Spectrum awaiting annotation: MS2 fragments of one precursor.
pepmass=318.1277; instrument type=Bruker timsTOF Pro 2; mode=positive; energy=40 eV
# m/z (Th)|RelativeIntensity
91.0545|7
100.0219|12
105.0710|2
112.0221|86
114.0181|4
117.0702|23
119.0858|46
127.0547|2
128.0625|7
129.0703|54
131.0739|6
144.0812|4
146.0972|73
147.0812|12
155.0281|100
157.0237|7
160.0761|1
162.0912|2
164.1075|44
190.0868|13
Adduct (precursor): [M+H]+
Neutral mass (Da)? 317.1198
Determine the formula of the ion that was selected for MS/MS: C16H20N3O2S+
Which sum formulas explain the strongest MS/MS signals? 155.0281 C6H7N2OS+; 146.0972 C10H12N+; 112.0221 C5H6NS+
m/z 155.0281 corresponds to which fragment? C6H7N2OS+
Which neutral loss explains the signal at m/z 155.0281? C10H13NO
Class-specific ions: 91.0545 = benzyl/tropylium
What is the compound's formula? C16H19N3O2S
rdbe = 9
Groups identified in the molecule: alcohol, urea, benzene ring, thiazole
Structure, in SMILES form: O=C(NCCc1nccs1)N1CCc2ccccc2C1CO
